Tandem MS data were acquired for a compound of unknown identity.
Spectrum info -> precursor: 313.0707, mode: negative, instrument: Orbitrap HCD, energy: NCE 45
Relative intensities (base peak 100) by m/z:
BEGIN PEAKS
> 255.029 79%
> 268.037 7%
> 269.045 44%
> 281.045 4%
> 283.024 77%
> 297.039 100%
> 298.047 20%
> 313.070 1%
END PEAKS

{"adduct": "[M-H]-", "formula": "C17H14O6", "class": "O-methylated flavonoids", "name": "4'-METHYLCHRYSOERIOL", "smiles": "COc1ccc(-c2cc(=O)c3c(O)cc(O)cc3o2)cc1OC"}
